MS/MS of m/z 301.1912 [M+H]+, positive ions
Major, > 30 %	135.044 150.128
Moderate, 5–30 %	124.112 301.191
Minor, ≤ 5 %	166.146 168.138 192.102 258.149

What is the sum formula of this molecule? C18H24N2O2
Which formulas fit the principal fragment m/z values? 258.149 C16H20NO2+; 150.128 C10H16N+; 135.044 C8H7O2+; 124.112 C8H14N+
Signature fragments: 135.044 = methylenedioxybenzyl or methoxybenzoyl
Identify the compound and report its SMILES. C1C2CCCC2CN1C1CN(C(=O)c2ccccc2OC)C1
Instrument: Orbitrap ID-X
Collision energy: NCE 30
